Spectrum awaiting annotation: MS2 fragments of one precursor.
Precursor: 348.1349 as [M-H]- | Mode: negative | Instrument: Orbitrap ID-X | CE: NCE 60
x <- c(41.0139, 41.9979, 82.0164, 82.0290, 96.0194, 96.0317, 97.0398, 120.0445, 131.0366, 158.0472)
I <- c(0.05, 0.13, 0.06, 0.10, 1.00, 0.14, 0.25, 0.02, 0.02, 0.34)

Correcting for [M-H]-, the parent compound comes out at 348.1349 + 1.0073 = 349.1422 Da.
31 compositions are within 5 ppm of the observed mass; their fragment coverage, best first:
C10H17F2N9O3 -0.2 ppm, 100%
C15H20ClN7O +1.1 ppm, 100%
C20H19N3O3 -1.3 ppm, 100%
C14H20N7O2P +1.6 ppm, 100%
Tied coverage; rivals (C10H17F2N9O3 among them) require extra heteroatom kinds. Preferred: C20H19N3O3, -1.3 ppm, RDBE 13.
What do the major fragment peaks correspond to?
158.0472 C9H6N2O-, loss of C11H12NO2
97.0398 C4H5N2O-, loss of C16H13NO2
96.0317 C4H4N2O-, loss of C16H14NO2
82.0290 C4H4NO-, loss of C16H14N2O2
82.0164 C3H2N2O-, loss of C17H16NO2
41.9979 CNO-, loss of C19H18N2O2; cyanate
Answer: C20H19N3O3, Cc1cc(NC(=O)C(Cc2ccccc2)NC(=O)c2ccccc2)no1
